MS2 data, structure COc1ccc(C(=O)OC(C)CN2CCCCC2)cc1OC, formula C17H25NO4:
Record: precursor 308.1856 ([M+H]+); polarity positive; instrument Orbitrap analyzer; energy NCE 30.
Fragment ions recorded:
+++ above 30% of base peak | 126.1275 [C8H16N+]
++ 5-30% | 165.0545 [C9H9O3+]	223.0964 [C12H15O4+]	308.1851 [C17H26NO4+]
